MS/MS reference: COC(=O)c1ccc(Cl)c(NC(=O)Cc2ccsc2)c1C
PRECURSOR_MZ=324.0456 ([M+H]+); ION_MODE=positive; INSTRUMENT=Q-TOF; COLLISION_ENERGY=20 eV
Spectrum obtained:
ABUNDANT (above 30% of base peak):
292.020 [C14H11ClNO2S+] 256.043 [C14H10NO2S+]
LESS ABUNDANT (5-30%):
324.046 [C15H15ClNO3S+] 200.048 [C9H11ClNO2+] 97.011 [C5H5S+]
LOW ABUNDANCE (below 5%):
264.025 [C13H11ClNOS+] 228.048 [C13H10NOS+]
